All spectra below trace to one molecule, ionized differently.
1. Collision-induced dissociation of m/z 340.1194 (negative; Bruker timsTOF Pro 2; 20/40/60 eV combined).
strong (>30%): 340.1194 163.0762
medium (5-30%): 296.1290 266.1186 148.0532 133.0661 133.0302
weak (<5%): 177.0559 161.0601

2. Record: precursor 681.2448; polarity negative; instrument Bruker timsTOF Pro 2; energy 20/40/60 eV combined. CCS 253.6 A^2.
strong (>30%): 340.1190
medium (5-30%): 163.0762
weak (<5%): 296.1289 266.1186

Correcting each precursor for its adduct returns 341.1267 from 340.1194 as [M-H]-, 341.1260 from 681.2448 as [2M-H]-.
- Suggest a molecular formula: C19H19NO5
- Determine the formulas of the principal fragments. from the [M-H]- precursor, 296.1290 C18H18NO3-; 266.1186 C17H16NO2-; 163.0762 C10H11O2-; 133.0661 C9H9O-; 133.0302 C8H5O2-
- Suggested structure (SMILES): COc1ccc2c(c1)OCC(C(=O)NCc1cccc(C(=O)O)c1)C2
